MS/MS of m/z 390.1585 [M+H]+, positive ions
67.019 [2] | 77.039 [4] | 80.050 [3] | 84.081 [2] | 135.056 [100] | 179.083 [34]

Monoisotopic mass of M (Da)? 389.1506. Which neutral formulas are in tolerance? C20H24ClN3O3 (+1.6 ppm), C18H28FNO3S2 (+4.5 ppm), C16H28N3O4PS (-6.7 ppm), C14H31NO7S2 (-7.6 ppm); 105 CHNOPSFCl formulas within 10 ppm. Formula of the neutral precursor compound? C20H24ClN3O3. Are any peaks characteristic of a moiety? 84.081 = tetrahydropyridinium (piperidine type), 77.039 = phenyl. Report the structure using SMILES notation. CC1Cc2c(C(=O)N3CCC(Oc4ccccc4Cl)CC3)n[nH]c2C(C)O1. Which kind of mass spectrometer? Bruker timsTOF Pro 2. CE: 60 eV. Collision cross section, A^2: 194.9.
